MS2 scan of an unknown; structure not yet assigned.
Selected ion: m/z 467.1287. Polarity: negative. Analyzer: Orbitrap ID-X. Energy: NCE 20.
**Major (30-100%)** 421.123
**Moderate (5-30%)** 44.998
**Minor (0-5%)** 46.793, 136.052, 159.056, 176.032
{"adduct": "[M+HCOO]-", "formula": "C23H22N2O4S", "smiles": "COc1ccc(CC(=O)Nc2ccc3c(c2)N(C(=O)c2cccs2)CC3)cc1OC"}
